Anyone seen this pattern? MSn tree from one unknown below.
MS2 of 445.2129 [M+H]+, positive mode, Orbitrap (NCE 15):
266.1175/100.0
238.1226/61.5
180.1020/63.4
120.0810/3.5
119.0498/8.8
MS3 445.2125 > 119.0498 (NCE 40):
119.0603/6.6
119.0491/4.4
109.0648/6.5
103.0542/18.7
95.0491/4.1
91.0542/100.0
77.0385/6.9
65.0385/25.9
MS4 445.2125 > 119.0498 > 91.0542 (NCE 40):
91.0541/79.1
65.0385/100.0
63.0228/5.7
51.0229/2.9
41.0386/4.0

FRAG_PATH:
C27H29N2O4+ -(C19H22N2O3)-> C8H7O+ -(CO)-> C7H7+
Formula	C27H28N2O4
Smiles	COC(=O)C(Cc1ccccc1)NC(=O)C(Cc1ccccc1)NC(=O)c1ccc(C)cc1
